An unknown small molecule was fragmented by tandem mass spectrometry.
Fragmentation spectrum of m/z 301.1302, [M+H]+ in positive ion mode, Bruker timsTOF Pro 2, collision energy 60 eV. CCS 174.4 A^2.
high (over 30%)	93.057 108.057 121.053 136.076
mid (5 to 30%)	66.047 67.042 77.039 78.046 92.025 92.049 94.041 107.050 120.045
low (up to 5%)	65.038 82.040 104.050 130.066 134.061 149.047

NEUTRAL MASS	300.1222
PRECURSOR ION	C15H17N4O3+
FRAGMENTS	136.076 C8H10NO+; 121.053 C5H5N4+; 108.057 C5H6N3+
DIAGNOSTIC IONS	77.039 = phenyl
FORMULA	C15H16N4O3
RDBE	10
GROUPS	amide; lactam; methoxy; benzene ring; pyrazole
NAME	1-(4-methoxyphenyl)-5-oxo-N-(1H-pyrazol-4-yl)pyrrolidine-3-carboxamide
SMILES	COc1ccc(N2CC(C(=O)Nc3cn[nH]c3)CC2=O)cc1
